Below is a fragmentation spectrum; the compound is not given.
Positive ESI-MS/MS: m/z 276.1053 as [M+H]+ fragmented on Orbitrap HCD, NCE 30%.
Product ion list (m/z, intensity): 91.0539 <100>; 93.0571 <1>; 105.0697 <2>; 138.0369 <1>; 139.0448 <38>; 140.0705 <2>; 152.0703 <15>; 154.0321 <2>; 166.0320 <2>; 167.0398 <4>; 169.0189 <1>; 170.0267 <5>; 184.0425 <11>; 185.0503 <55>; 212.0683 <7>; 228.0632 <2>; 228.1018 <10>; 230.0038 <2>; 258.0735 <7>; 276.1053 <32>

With [M+H]+ as the ion type, we get M = 276.1053 - 1.0073 = 275.0980.
Of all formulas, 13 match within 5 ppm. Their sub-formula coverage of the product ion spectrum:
C15H17NO2S +0.1 ppm, 93%
C6H19FN5O2PS -0.3 ppm, 93%
C12H18FNO3S -4.1 ppm, 90%
Fragment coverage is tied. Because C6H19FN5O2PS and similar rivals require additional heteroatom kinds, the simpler C15H17NO2S is chosen (+0.1 ppm; RDBE 8).
Observed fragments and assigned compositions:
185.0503 C8H11NO2S+, loss of C7H7
184.0425 C8H10NO2S+, loss of toluene (C7H8)
170.0267 C7H8NO2S+, loss of C8H10
167.0398 C8H9NOS+, loss of C7H9O
152.0703 C8H10NO2+, loss of C7H8S
139.0448 C7H9NS+, loss of C8H9O2
91.0539 C7H7+, loss of C8H11NO2S; benzyl/tropylium
ID: COc1cc(C)nc(OC)c1SCc1ccccc1  FORMULA: C15H17NO2S
